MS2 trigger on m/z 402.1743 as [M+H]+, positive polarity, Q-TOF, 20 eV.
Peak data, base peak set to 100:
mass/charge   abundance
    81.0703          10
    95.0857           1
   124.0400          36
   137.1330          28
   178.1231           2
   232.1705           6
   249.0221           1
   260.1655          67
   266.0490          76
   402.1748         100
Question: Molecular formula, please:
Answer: C22H27NO4S
Question: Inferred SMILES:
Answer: CC1(C)C2CCC1(C)C(NC(=O)c1ccc(CS(=O)(=O)c3ccccc3)o1)C2
